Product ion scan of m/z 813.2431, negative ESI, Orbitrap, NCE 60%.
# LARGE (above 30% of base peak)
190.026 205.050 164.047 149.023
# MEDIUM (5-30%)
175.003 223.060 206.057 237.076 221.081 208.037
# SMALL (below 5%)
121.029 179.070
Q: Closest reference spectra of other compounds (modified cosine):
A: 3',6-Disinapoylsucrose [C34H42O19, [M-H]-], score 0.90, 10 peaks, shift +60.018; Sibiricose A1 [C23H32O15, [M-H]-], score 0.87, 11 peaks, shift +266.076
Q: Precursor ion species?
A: [M+HCOO]-
Q: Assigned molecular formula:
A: C35H44O19
Q: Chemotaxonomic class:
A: Cinnamic acids and derivatives
Q: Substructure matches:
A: ester, phenol, alcohol, methoxy, glycoside, benzene ring
Q: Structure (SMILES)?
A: COc1cc(C=CC(=O)OCC2OC(OC3(CO)OC(CO)C(O)C3OC(=O)C=Cc3cc(OC)c(OC)c(OC)c3)C(O)C(O)C2O)cc(OC)c1O
Q: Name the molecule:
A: Tenuifoliside C
Q: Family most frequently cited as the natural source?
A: Polygalaceae
